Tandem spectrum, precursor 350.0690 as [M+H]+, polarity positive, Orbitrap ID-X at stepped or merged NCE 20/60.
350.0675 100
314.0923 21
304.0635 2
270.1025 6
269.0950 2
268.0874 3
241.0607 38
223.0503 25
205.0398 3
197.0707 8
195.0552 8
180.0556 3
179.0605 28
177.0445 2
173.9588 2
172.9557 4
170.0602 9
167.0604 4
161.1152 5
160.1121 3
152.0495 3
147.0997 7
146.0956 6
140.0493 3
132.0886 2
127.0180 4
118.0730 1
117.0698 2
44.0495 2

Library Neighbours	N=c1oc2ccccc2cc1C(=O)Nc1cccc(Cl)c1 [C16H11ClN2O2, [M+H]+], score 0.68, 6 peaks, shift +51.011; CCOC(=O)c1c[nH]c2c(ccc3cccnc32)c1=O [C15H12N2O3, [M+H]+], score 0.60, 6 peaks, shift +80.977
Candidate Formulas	C19H12ClN3O2 (-0.2 ppm), C9H10ClF2N9O2 (+0.9 ppm), C13H17Cl2F4NO (-1.7 ppm); 49 CHNOPSFCl formulas within 5 ppm
Formula	C19H12ClN3O2
Fragments	314.0923 C19H12N3O2+; 270.1025 C18H12N3+; 223.0503 C13H7N2O2+; 197.0707 C12H9N2O+; 195.0552 C12H7N2O+; 179.0605 C12H7N2+
Class	Organoheterocyclic compounds > Diazanaphthalenes > Naphthyridines
Smiles	O=C(O)c1ccc2c(c1)nc(Nc1cccc(Cl)c1)c1ccncc12
Name	Silmitasertib
